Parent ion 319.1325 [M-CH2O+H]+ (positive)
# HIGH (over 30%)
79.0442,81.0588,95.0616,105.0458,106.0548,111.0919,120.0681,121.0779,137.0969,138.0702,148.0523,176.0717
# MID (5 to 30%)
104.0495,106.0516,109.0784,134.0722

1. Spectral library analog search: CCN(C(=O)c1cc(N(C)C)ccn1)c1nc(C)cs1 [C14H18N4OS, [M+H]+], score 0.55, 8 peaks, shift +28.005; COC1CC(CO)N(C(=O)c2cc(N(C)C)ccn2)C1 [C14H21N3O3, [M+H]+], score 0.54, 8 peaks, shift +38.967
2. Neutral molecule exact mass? 348.1353
3. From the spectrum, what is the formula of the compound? C17H21ClN4O2
4. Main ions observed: 120.0681 C7H8N2+; 95.0616 C5H7N2+; 81.0588 C5H7N+
5. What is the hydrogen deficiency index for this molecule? 9
6. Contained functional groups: urea; benzene ring; morpholine; pyrazole; aryl chloride
7. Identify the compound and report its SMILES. Cc1cccc(NC(=O)N2CCOC(C)(c3cnn(C)c3)C2)c1Cl
8. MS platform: Bruker timsTOF Pro 2
9. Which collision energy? 60 eV
10. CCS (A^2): 173.9
